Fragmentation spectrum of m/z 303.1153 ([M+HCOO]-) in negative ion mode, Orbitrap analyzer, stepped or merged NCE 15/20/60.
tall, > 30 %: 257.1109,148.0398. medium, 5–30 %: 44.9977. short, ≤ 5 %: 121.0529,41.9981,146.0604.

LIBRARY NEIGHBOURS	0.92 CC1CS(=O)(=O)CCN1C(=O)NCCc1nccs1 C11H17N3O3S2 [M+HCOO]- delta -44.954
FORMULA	C12H16F2N2O2
GROUPS	amide; primary amine; benzene ring
SMILES	Cc1ccc(NC(=O)C(C)N)cc1OCC(F)F
